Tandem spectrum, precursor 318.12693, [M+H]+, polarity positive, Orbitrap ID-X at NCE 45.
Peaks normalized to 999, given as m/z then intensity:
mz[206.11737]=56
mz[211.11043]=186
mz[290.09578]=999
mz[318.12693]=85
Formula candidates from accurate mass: C16H19N3O2S (-0.5 ppm), C10H18F3N3O5 (-0.6 ppm), C13H20FN3O3S (-4.1 ppm); 25 CHNOPSFCl formulas within 5 ppm. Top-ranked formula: C16H19N3O2S. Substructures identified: sulfone, aniline nitrogen, benzene ring, pyrimidine. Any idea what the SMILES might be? Cc1nc(Nc2ccc(S(C)(=O)=O)cc2)cc(C2CCC2)n1.
